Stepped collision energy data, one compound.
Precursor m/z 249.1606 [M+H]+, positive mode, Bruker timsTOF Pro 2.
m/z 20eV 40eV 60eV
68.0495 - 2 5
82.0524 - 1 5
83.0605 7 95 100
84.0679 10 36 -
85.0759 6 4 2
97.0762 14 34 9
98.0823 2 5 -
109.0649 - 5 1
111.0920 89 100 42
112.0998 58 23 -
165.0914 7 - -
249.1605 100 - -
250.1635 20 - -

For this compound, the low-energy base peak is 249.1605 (C14H21N2O2+) and the high-energy base peak is 83.0605 (C4H7N2+).
Q: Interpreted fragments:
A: 112.0998 C6H12N2+, 111.0920 C6H11N2+, 97.0762 C5H9N2+, 84.0679 C4H8N2+, 83.0605 C4H7N2+
Q: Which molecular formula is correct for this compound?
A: C14H20N2O2
Q: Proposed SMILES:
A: CCc1ccc(C2COCCN2CCCC#N)o1
Q: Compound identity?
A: 4-[3-(5-ethylfuran-2-yl)morpholin-4-yl]butanenitrile
